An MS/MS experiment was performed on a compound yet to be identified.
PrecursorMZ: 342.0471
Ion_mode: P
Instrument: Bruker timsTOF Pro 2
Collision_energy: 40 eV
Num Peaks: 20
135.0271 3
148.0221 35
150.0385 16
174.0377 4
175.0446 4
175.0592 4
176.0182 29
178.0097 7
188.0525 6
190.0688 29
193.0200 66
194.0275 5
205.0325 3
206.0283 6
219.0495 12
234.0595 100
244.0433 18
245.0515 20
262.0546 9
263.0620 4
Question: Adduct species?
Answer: [M+H]+
Question: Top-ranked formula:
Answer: C14H15NO5S2
Question: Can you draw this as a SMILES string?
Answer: CC(C)(C(=O)Nc1ccc2sc(C(=O)O)cc2c1)S(C)(=O)=O
